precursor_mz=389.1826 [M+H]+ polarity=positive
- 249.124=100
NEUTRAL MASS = 388.1747
CANDIDATE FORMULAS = C19H24N4O5 (+1.7 ppm), C15H29FO10 (+2.2 ppm), C22H29ClN2S (+3.4 ppm), C20H31ClFO2P (+4.9 ppm); 100 CHNOPSFCl formulas within 10 ppm
FORMULA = C19H24N4O5
FRAGMENTS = 249.124 C13H17N2O3+
SMILES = O=[N+]([O-])c1ccccc1OCCN1CCCCC1c1nnc(C2CCCO2)o1
INSTRUMENT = Bruker timsTOF Pro 2
COLLISION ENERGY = 20 eV
CCS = 185.5
